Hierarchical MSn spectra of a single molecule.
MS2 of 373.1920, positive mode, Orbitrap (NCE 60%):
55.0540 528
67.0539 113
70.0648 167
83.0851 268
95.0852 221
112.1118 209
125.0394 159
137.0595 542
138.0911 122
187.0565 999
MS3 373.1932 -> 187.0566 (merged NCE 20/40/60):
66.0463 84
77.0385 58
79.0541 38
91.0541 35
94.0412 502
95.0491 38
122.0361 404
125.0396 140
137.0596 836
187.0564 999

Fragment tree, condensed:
C18H27F2N2O4+ -(C9H18N2O2)-> C9H9F2O2+
ADDUCT	[M+H]+
FORMULA	C18H26F2N2O4
SMILES	COc1ccc(CNC(=O)N2CCCC(C)(OC)CC2)cc1OC(F)F
